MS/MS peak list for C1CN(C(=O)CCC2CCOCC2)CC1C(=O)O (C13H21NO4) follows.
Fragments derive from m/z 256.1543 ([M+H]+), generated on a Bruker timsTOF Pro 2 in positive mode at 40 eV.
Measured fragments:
strong (>30%): 70.0654 95.0855 98.0602 116.0708
medium (5-30%): 67.0547 81.0702 124.0397 142.0497
